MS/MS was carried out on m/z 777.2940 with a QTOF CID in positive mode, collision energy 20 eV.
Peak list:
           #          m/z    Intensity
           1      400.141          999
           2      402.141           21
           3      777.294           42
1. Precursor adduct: [2M+Na]+
2. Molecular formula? C17H23N5O3S
3. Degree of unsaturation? 9
